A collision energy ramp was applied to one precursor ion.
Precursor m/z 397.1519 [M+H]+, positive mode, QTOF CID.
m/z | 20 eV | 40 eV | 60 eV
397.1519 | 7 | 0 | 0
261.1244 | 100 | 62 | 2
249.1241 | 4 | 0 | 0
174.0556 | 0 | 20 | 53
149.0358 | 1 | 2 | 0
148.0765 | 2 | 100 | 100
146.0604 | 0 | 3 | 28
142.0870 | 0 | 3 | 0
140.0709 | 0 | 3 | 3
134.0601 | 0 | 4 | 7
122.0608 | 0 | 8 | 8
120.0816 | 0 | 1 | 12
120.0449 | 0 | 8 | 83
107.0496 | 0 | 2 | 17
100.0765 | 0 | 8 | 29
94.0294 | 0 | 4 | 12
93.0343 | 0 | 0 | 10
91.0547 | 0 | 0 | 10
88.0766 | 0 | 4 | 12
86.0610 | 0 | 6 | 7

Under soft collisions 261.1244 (C14H17N2O3+) leads; under hard collisions 148.0765 (C9H10NO+) leads.
FRAGMENTS	261.1244 C14H17N2O3+, 174.0556 C10H8NO2+, 148.0765 C9H10NO+, 146.0604 C9H8NO+, 120.0816 C8H10N+, 120.0449 C7H6NO+, 107.0496 C7H7O+, 100.0765 C5H10NO+
FORMULA	C20H20N4O5
SMILES	O=C(C1CN(Cc2nc(-c3ccco3)no2)c2ccccc2O1)N1CCOCC1
